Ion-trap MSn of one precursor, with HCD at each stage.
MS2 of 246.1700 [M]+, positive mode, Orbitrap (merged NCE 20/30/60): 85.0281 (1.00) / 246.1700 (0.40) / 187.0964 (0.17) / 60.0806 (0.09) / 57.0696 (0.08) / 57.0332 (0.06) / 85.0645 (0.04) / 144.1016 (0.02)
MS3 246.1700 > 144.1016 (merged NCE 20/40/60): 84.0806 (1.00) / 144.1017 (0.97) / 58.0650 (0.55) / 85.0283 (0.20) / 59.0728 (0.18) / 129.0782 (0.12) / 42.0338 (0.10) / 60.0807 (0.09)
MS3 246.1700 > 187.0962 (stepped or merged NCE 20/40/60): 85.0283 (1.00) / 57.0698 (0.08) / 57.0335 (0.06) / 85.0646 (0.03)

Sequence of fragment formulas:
C12H24NO4+ -(C5H10O2)-> C7H14NO2+
C12H24NO4+ -(C3H9N)-> C9H15O4+
{"formula": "C12H24NO4+", "np_class": "Fatty acids; Fatty esters; Fatty acyl carnitines", "smiles": "CC(C)CC(=O)OC(CC(=O)O)C[N+](C)(C)C", "name": "isovaleryl-l-carnitine"}
